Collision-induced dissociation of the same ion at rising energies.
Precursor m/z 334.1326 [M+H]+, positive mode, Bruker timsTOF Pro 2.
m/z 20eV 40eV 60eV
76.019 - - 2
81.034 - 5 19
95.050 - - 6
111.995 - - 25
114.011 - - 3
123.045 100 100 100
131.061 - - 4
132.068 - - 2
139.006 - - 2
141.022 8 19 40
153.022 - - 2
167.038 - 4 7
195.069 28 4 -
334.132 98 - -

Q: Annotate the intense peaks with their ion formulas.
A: 195.069 C10H12ClN2+; 141.022 C6H6ClN2+; 123.045 C7H7O2+; 111.995 C5H3ClN+; 81.034 C5H5O+
Q: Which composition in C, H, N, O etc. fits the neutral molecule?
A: C17H20ClN3O2
Q: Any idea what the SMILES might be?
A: Cc1cc(C(=O)NC2CCN(c3ccc(Cl)cn3)CC2)c(C)o1
